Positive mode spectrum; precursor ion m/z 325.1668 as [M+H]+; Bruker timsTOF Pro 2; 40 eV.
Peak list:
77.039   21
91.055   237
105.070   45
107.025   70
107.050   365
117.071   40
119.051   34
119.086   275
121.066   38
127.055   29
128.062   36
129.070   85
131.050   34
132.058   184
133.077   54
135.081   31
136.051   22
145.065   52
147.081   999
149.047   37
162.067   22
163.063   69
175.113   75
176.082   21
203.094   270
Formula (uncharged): C18H20N4O2
Exam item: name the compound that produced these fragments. 2-(4-ethoxyphenyl)-1-{3-methyl-[1,2]oxazolo[5,4-d]pyrimidin-4-yl}pyrrolidine
Putative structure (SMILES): CCOc1ccc(C2CCCN2c2ncnc3onc(C)c23)cc1
